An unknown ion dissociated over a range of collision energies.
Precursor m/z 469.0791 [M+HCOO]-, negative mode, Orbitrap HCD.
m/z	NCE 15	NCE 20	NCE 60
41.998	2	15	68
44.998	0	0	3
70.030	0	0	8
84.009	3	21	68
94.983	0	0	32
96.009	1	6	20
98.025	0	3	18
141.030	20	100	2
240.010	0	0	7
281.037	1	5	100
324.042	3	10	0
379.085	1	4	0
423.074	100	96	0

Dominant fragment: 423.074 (C18H14F3N4O3S-) at low energy, 281.037 (C13H8F3N2S-) at high energy.
Molecular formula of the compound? C18H15F3N4O3S
In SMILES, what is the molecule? Cc1nn(-c2cccc(C(F)(F)F)c2)c2sc(C(=O)NCC3CNC(=O)O3)cc12
